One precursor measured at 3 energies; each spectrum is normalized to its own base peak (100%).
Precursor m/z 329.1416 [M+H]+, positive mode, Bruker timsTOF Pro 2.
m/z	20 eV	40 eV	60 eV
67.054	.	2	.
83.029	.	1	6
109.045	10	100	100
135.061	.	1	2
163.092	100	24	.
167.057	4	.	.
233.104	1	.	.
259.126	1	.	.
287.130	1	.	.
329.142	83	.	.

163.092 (C11H12F+) rules the low-energy spectrum, and 109.045 (C7H6F+) rules the high-energy one.
Formula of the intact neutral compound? C17H17FN4O2. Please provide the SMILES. Cc1nc(Cc2noc(C3(c4ccc(F)cc4)CCCC3)n2)no1.
